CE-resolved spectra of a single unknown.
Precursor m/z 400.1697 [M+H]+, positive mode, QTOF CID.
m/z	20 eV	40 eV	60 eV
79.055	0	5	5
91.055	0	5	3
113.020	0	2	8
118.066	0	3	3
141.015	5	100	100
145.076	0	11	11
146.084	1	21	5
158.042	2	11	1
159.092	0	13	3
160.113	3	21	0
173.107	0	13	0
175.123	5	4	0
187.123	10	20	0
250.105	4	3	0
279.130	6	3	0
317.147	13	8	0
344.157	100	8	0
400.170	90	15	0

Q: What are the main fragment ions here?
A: 158.042 C7H6F2NO+; 145.076 C9H9N2+; 141.015 C7H3F2O+
Q: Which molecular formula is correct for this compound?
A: C19H19F2N7O
Q: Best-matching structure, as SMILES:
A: O=C(NCC12CCCC1CN(c1ccc3nnnn3n1)C2)c1c(F)cccc1F
